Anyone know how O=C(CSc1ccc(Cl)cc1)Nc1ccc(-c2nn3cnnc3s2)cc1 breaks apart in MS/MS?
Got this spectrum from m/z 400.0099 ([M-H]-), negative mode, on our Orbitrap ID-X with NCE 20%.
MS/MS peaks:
major: [216.0338 400.0088]
moderate: [98.9890 142.9719 182.9666 232.9949 247.0105 326.0261]
